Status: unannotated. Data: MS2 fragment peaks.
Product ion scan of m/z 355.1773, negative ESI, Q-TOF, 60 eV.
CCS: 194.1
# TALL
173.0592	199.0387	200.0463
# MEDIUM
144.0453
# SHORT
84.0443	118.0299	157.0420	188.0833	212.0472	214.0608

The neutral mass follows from [M-H]- as 355.1773 + 1.0073 = 356.1846 Da.
Mass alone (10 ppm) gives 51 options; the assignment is C19H24N4O3, error -0.7 ppm, RDBE 10.
Fragment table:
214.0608 C11H8N3O2-, loss of C8H15NO
200.0463 C10H6N3O2-, loss of C9H17NO
188.0833 C10H10N3O-, loss of C9H13NO2
144.0453 C9H6NO-, loss of C10H17N3O2
Cleavage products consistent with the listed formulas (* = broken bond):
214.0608 *C(=O)Nc1cc(-c2ccccc2OC)[nH]n1
200.0463 *Oc1ccccc1-c1cc(NC(*)=O)n[nH]1
188.0833 *Nc1cc(-c2ccccc2OC)[nH]n1
Result: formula C19H24N4O3, SMILES COc1ccccc1-c1cc(NC(=O)C(C(C)C)N2CCCC2=O)n[nH]1
